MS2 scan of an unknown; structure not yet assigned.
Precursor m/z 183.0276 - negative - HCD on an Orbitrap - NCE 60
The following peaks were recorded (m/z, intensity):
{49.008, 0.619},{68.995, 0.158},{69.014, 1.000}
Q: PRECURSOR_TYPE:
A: [M-H]-
Q: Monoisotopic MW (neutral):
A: 184.0347
Q: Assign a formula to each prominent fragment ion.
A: 68.995 CF3-, 49.008 C4H-
Q: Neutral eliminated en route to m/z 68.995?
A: C5H6O3
Q: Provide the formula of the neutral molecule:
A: C6H7F3O3
Q: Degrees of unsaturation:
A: 2
Q: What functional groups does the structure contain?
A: carboxylic acid, trifluoromethyl
Q: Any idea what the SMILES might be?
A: C1(C(F)(F)F)OCCC1C(=O)O
